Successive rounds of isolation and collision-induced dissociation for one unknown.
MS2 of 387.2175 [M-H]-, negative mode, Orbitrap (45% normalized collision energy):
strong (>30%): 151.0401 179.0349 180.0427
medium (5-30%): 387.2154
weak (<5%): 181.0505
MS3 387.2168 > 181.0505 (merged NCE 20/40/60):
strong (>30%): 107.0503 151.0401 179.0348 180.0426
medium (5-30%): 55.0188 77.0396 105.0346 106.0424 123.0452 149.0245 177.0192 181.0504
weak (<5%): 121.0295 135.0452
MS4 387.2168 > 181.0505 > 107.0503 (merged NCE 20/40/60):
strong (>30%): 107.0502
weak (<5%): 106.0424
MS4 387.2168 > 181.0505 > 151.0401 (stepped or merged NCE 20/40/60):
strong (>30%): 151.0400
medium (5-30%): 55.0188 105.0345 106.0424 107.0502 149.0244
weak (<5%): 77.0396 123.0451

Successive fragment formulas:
C23H31O5- -(C14H22O)-> C9H9O4- -(C2H2O3)-> C7H7O-
C23H31O5- -(C14H22O)-> C9H9O4- -(CH2O)-> C8H7O3-
{"formula": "C23H32O5", "smiles": "CC1CCC2C(=CCC(O)C2(C)C)C1(C)Cc1c(O)cc(CO)c(C=O)c1O", "name": "Myrothecisin D"}
